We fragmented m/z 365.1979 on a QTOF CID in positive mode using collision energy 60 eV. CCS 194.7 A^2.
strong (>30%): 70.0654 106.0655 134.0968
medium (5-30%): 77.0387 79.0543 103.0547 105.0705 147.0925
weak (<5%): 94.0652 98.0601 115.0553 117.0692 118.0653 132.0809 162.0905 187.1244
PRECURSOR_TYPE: [M+H]+. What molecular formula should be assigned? C21H24N4O2. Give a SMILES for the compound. CCc1ccc(-c2noc(CNC(C)(C)C(=O)Nc3ccccc3)n2)cc1.
